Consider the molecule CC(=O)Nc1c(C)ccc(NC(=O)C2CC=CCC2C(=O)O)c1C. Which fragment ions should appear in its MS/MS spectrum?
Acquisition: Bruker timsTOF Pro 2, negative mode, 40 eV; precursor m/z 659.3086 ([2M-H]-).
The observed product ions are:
[
329.1507   100%
151.0401   14%
311.1405   10%
285.1605   7%
177.1033   5%
]
